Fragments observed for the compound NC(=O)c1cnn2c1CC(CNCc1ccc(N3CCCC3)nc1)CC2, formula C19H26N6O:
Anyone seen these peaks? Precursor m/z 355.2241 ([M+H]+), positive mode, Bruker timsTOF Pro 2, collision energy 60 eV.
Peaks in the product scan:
{"mz": [92.0507, 106.0661, 118.0661, 132.0759, 133.0777, 134.0915, 144.0811, 160.1001, 161.1079],
 "intensity": [29, 260, 54, 65, 454, 110, 27, 32, 999]}
